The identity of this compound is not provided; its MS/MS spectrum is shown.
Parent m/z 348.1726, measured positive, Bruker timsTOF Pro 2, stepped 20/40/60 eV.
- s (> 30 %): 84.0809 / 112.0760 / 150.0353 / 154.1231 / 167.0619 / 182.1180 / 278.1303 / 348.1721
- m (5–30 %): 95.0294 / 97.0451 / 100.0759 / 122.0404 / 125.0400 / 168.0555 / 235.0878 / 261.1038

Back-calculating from [M+H]+, 348.1726 - 1.0073 yields a neutral mass of 347.1653 Da.
Only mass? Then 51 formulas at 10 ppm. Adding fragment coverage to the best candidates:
C11H22FN9OS +0.3 ppm, 96%
C18H22FN3O3 +2.3 ppm, 100%
C12H23FN7O2P +5.3 ppm, 96%
C11H19F2N9O2 +6.8 ppm, 100%
C13H25N5O4S +7.5 ppm, 93%
Both C18H22FN3O3 and C11H19F2N9O2 annotate the same product ions, yet the formula is C18H22FN3O3 (+2.3 ppm, RDBE 9).
Fragments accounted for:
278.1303 C14H17FN3O2+, loss of C4H6O
261.1038 C14H14FN2O2+, loss of C4H9NO
235.0878 C12H12FN2O2+, loss of C6H11NO
167.0619 C8H8FN2O+, loss of C10H15NO2
154.1231 C9H16NO+, loss of C9H7FN2O2
125.0400 C7H6FO+, loss of C11H17N3O2
112.0760 C6H10NO+, loss of C12H13FN2O2
95.0294 C6H4F+, loss of C12H19N3O3
84.0809 C5H10N+, loss of C13H13FN2O3; tetrahydropyridinium (piperidine type)
Proposed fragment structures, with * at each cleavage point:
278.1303 *N1CCCC(c2nc(COc3cccc(F)c3)no2)C1
261.1038 *CCCC(C*)c1nc(COc2cccc(F)c2)no1
154.1231 *C1CCCN(C(=O)CCC)C1
125.0400 *COc1cccc(F)c1
It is 1-(3-{3-[(3-fluorophenoxy)methyl]-1,2,4-oxadiazol-5-yl}piperidin-1-yl)butan-1-one, C18H22FN3O3; SMILES string C(CC)C(=O)N1CCCC(c2nc(COc3cccc(F)c3)no2)C1.
Stereochemistry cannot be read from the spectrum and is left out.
